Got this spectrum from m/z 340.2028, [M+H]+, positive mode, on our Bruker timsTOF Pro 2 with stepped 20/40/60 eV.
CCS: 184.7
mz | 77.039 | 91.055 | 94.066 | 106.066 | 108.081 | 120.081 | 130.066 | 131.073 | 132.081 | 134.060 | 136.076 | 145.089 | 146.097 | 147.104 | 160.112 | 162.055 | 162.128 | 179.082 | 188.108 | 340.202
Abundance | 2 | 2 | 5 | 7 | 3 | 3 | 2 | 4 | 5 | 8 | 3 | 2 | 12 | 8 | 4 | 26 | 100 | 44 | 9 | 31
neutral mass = 339.1947
precursor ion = C20H26N3O2+
fragments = 188.108 C12H14NO+; 179.082 C9H11N2O2+; 162.128 C11H16N+; 162.055 C9H8NO2+; 146.097 C10H12N+
formula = C20H25N3O2
rdbe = 10
groups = amide, benzene ring
smiles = CCc1c(C(=O)N2c3ccccc3C(C)(C)C2C)[nH]c(C)c1C(N)=O
